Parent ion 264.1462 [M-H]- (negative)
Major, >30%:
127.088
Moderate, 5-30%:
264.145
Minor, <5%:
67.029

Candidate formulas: C12H27NOS2 (+0.3 ppm), C12H19N5O2 (-1.5 ppm), C11H23NO6 (+3.5 ppm), C9H20FN5O3 (-5.8 ppm), C11H24ClN3O2 (-8.4 ppm); 9 CHNOPSFCl formulas within 10 ppm
Neutral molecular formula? C12H19N5O2
Fragment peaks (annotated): 127.088 C6H11N2O-
Structure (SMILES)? O=C(C)N1CCN(C(=O)NCCn2ccnc2)CC1
Which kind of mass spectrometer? Bruker timsTOF Pro 2
Energy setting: 20 eV
Collision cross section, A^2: 166.8
